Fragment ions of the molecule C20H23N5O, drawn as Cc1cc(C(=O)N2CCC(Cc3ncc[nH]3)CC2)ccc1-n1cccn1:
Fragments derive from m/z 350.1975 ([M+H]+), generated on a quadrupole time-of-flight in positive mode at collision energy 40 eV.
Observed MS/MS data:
+++ (30-100%): 185.0720
++ (5-30%): 130.0662, 157.0769
Collision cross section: 191.1
